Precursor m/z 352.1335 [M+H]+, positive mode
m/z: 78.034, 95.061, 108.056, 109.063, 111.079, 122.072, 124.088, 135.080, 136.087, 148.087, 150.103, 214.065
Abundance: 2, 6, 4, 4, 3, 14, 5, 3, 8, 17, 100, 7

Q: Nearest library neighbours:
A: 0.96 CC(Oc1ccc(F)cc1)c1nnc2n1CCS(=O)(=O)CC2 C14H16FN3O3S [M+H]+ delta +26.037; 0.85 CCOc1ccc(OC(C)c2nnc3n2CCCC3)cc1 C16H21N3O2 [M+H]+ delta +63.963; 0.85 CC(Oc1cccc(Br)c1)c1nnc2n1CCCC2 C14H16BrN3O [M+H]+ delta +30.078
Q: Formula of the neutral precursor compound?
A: C16H21N3O4S
Q: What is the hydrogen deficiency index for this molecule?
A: 8
Q: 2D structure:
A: CCOc1ccc(OC(C)c2nnc3n2CCS(=O)(=O)CC3)cc1
Q: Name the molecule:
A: 3-[1-(4-ethoxyphenoxy)ethyl]-5H,6H,8H,9H-7lambda6-[1,2,4]triazolo[4,3-d][1,4]thiazepine-7,7-dione
Q: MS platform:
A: Bruker timsTOF Pro 2
Q: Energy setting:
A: 60 eV
Q: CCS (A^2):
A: 184.6
